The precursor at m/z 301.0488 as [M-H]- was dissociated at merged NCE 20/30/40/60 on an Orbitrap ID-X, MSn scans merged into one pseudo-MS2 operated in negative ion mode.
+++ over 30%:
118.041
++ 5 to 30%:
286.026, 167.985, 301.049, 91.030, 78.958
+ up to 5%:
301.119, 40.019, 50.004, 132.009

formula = C14H11ClN4O2
name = N-(3-chloro-4-methoxyphenyl)imidazo[1,2-b]pyridazine-6-carboxamide
smiles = COc1ccc(NC(=O)c2ccc3nccn3n2)cc1Cl
